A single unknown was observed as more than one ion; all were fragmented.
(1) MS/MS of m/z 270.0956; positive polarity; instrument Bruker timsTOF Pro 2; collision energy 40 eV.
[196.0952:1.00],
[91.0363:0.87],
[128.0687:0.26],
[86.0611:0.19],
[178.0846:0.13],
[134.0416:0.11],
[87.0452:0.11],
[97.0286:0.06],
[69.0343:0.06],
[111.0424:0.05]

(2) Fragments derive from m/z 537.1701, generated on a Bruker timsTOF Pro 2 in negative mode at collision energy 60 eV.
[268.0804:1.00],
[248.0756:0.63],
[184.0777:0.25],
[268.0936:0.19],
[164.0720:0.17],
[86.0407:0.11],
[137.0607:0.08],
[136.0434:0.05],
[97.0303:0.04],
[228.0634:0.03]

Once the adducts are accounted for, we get 269.0883 from 270.0956 as [M+H]+, 269.0887 from 537.1701 as [2M-H]-.
MolecularFormula: C10H14F3NO4
Assign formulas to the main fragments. from the [M+H]+ precursor, 196.0952 C8H13F3NO+; 178.0846 C8H11F3N+; 128.0687 C4H9F3N+; 91.0363 C4H5F2+; 86.0611 C4H8NO+
What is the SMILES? O=C(O)C1CCC(C(=O)NCCCC(F)(F)F)O1
